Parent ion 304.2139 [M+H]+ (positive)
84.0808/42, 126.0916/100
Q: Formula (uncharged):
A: C16H25N5O
Q: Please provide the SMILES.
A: CC(=O)N(CC1CCCN1Cc1nc(C2CC2)n[nH]1)C1CC1
Q: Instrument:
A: Bruker timsTOF Pro 2
Q: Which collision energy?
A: 40 eV
Q: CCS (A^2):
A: 173.1
